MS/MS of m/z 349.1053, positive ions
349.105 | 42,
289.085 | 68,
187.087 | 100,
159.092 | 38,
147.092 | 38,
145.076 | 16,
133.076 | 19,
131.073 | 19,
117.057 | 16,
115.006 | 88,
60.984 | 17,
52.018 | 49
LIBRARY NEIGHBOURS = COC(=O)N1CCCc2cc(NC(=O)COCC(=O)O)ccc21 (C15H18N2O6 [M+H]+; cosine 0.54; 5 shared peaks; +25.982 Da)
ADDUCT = [M+H]+
FORMULA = C16H17ClN4O3
FRAGMENTS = 289.085 C14H14ClN4O+; 187.087 C11H11N2O+; 115.006 C4H4ClN2+
SMILES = COCC(=O)N1CCc2cc(NC(=O)Cn3cc(Cl)cn3)ccc21
INSTRUMENT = Orbitrap ID-X, MSn scans merged into one pseudo-MS2
COLLISION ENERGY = NCE 20/30/40/60 merged
